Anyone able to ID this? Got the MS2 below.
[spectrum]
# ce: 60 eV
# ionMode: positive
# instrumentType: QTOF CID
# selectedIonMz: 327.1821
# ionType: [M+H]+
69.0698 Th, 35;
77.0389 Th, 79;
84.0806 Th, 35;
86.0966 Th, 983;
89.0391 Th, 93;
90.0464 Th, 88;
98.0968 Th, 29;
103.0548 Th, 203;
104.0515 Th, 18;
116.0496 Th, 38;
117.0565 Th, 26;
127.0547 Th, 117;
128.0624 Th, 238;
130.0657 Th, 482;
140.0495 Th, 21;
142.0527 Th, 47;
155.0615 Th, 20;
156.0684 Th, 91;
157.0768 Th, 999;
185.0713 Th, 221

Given [M+H]+, one obtains M = 327.1821 - 1.0073 = 326.1748 Da.
Of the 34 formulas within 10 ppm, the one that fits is C18H22N4O2 (+1.7 ppm, RDBE 10).
Interpreting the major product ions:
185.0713 C11H9N2O+, loss of C7H14N2O
157.0768 C10H9N2+, loss of C8H14N2O2
156.0684 C10H8N2+, loss of C8H15N2O2
130.0657 C9H8N+, loss of C9H15N3O2
103.0548 C8H7+, loss of C10H16N4O2
90.0464 C7H6+, loss of C11H17N4O2
89.0391 C7H5+, loss of C11H18N4O2
86.0966 C5H12N+, loss of C13H11N3O2
77.0389 C6H5+, loss of C12H18N4O2; phenyl
For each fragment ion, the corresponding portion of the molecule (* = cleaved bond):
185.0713 *C(=O)Cc1ccc(-n2cccn2)cc1
157.0768 *Cc1ccc(-n2cccn2)cc1
156.0684 *Cc1ccc(-n2cccn2)cc1
90.0464 *Cc1ccc(*)cc1
Final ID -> O=C(Cc1ccc(-n2cccn2)cc1)NCC(=O)N1CCCCC1 | C18H22N4O2
